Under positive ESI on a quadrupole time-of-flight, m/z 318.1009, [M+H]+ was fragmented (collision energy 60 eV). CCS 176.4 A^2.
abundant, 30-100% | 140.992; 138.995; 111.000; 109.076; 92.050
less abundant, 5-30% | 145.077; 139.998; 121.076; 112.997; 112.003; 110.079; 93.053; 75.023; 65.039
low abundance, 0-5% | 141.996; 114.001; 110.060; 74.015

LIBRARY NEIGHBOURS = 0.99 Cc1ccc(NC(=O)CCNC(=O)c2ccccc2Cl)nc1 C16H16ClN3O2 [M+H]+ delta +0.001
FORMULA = C16H16ClN3O2
SMILES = C(CC(=O)Nc1ccc(C)cn1)NC(=O)c1ccc(Cl)cc1
